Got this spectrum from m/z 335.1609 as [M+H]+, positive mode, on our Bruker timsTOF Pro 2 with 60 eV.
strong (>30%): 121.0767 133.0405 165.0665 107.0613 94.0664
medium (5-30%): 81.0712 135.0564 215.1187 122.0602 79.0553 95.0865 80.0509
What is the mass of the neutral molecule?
334.1529
Proposed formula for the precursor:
C17H23N2O5+
Main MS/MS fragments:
165.0665 C8H9N2O2+, 133.0405 C7H5N2O+, 121.0767 C7H9N2+
The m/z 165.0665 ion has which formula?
C8H9N2O2+
What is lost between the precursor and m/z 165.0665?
C9H14O3
What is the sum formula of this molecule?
C17H22N2O5
Ring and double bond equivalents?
8
What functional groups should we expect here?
carboxylic acid; amide; methoxy; carbamate; benzene ring
Report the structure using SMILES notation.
COC(=O)Nc1ccc(NC(=O)CC2(C(=O)O)CCCCC2)cc1
